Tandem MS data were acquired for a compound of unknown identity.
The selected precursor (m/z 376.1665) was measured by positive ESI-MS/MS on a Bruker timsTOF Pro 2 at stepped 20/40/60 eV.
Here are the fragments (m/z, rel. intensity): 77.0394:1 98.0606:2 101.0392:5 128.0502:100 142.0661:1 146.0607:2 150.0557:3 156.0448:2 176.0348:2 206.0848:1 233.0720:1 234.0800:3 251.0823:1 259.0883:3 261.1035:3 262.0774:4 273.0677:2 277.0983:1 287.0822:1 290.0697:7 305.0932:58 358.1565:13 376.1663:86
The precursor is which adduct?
[M+H]+
Which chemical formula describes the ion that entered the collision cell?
C22H22N3O3+
m/z 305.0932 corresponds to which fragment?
C18H13N2O3+
Proposed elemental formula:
C22H21N3O3
What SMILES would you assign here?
COc1ccc(C(=O)N2CCCC2)cc1NC(=O)c1ccc2ccccc2n1
